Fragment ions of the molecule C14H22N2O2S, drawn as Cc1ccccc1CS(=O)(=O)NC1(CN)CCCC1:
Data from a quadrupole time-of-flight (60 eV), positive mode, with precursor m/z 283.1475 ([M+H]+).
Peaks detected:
high [30-100%] at m/z 77.0388 [C6H5+] 79.0545 [C6H7+] 103.0541 [C8H7+] 105.0700 [C8H9+].
mid [5-30%] at m/z 81.0700 [C6H9+].
Collision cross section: 161.9
